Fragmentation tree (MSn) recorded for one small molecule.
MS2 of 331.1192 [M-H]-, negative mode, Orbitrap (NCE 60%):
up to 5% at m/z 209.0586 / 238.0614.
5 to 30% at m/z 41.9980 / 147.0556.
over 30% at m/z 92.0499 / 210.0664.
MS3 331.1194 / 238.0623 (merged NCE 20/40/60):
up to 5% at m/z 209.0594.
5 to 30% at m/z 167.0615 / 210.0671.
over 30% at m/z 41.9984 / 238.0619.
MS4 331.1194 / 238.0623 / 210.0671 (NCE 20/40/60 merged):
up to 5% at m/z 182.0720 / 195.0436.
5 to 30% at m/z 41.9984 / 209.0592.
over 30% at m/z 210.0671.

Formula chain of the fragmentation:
C19H15N4O2-, minus C6H7N gives C13H8N3O2-, minus CO gives C12H8N3O-
1. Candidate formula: C19H16N4O2
2. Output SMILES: n1cc2c(=O)n(CC(=O)Nc3ccccc3)[nH]c2c2cc(C)ccc12
3. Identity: 2-{8-METHYL-3-OXO-2H,3H,5H-PYRAZOLO[4,3-C]QUINOLIN-2-YL}-N-PHENYLACETAMIDE
